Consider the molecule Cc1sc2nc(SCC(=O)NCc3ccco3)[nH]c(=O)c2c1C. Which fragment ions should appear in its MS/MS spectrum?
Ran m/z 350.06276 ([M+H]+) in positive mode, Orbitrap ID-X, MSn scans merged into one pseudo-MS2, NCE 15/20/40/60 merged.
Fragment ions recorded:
<peaks>
(166.03205 100)
(253.00984 63) = C10H9N2O2S2+
(81.03320 24) = C5H5O+
(225.01510 19) = C9H9N2OS2+
(138.03712 11)
(111.02621 8)
(184.04264 7)
(65.03848 7) = C5H5+
</peaks>
